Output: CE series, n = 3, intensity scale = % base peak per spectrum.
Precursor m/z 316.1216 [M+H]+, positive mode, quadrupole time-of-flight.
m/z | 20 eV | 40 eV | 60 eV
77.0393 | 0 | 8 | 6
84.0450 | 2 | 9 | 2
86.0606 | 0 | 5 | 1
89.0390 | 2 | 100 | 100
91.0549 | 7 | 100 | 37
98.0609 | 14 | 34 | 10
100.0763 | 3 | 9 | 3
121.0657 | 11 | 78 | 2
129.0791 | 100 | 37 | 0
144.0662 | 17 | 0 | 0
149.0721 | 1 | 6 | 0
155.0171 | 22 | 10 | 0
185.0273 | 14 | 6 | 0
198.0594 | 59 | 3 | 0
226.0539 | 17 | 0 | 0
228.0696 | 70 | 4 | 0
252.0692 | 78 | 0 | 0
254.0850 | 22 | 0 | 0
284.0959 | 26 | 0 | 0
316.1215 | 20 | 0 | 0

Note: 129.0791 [C6H11NO2+] is the top peak at low CE, replaced by 89.0390 [C7H5+] once the energy is high.
Major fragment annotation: 284.0959 C13H18NO4S+; 254.0850 C12H16NO3S+; 252.0692 C12H14NO3S+; 228.0696 C10H14NO3S+; 226.0539 C10H12NO3S+; 198.0594 C9H12NO2S+; 185.0273 C8H9O3S+; 155.0171 C7H7O2S+
Which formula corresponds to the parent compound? C14H21NO5S
Top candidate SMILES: COCc1cccc(S(=O)(=O)N2CCOC(COC)C2)c1
